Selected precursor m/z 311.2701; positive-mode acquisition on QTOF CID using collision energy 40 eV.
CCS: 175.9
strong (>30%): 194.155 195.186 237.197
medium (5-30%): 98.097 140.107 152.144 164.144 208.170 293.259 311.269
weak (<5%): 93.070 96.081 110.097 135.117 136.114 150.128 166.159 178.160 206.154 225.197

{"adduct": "[M+H]+", "neutral_mass": "310.2620", "formula": "C18H34N2O2", "fragments": "237.197 C14H25N2O+; 195.186 C12H23N2+; 194.155 C12H20NO+", "groups": "amide, alcohol, tertiary amine, piperidine", "name": "1-{2-[1-(3-hydroxy-3-methylbutyl)piperidin-4-yl]azepan-1-yl}ethan-1-one", "smiles": "C(CN1CCC(C2CCCCCN2C(C)=O)CC1)C(C)(C)O"}
